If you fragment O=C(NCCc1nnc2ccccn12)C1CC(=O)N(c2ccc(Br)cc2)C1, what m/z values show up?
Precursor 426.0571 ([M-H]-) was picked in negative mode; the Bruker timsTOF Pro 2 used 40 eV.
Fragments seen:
<pre>
#1 98.023 | 7
#2 225.075 | 10
#3 243.084 | 17
#4 243.089 | 100
</pre>
CCS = 204.1
